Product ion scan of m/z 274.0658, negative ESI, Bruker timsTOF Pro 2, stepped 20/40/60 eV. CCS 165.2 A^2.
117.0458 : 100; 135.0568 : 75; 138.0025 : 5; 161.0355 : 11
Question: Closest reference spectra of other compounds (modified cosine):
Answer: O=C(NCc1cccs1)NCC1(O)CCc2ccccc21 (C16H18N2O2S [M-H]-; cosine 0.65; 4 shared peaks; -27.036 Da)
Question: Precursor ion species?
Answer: [M-H]-
Question: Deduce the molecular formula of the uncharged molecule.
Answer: C13H13N3O2S
Question: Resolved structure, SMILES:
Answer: Cc1nc(CC(=O)Nc2ccccc2C(N)=O)cs1
